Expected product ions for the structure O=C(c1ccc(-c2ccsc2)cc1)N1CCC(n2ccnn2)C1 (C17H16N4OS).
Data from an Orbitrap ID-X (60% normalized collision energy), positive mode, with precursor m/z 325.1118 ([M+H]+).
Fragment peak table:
115.0538   542;
159.0259   382 = C10H7S+;
177.0366   84;
187.0210   999 = C11H7OS+
